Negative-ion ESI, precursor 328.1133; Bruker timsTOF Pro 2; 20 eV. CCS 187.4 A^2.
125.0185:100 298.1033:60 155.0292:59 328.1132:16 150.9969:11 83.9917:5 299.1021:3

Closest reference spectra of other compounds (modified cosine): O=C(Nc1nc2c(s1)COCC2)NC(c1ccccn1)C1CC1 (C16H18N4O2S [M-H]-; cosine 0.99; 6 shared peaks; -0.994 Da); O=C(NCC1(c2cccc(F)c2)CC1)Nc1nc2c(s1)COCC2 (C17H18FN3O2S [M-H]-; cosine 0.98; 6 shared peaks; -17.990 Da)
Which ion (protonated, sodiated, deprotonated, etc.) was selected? [M-H]-
Empirical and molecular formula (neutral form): C17H19N3O2S
MS2 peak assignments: 298.1033 C16H16N3OS-, 155.0292 C6H7N2OS-, 125.0185 C5H5N2S-
Structure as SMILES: N(C(=O)NC(c1ccccc1)C1CC1)c1nc2c(s1)COCC2
